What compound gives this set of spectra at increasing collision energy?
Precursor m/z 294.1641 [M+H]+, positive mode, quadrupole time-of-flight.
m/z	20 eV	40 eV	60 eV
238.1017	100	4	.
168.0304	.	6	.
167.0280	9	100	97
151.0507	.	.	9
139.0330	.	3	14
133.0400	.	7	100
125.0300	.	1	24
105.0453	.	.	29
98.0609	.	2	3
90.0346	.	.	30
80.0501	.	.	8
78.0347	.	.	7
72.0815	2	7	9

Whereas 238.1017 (C11H16N3OS+) is the most intense fragment under gentle conditions, 133.0400 (C7H5N2O+) prevails under harsh ones.
Q: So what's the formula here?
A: C15H23N3OS
Q: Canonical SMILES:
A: CC(C)(C)Sc1cc(CNC(=O)N2CCCC2)ccn1
